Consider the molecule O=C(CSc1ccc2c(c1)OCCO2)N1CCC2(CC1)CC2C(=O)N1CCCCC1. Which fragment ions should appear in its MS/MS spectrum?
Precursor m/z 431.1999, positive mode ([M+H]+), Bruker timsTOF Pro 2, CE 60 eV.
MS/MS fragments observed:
81.0700 20 C6H9+
86.0965 100 C5H12N+
93.0700 19 C7H9+
109.0650 36 C7H9O+
110.0966 13 C7H12N+
112.0760 25 C6H10NO+
120.0812 15 C8H10N+
121.0652 11 C8H9O+
137.0602 36 C8H9O2+
138.0919 48 C8H12NO+
181.0324 62 C9H9O2S+
194.1546 17 C12H20NO+
